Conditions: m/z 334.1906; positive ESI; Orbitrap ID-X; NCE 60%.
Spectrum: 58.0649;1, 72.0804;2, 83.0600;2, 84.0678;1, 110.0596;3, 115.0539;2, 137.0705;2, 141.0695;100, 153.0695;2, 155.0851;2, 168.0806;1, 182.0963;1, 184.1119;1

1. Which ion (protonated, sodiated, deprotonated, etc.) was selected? [M+H]+
2. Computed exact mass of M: 333.1841
3. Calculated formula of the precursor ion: C21H24N3O+
4. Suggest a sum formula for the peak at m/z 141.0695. C11H9+
5. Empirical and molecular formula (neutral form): C21H23N3O
6. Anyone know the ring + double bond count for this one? 12
7. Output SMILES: CC(=NN1CCN(Cc2cccc3ccccc23)CC1)c1ccco1
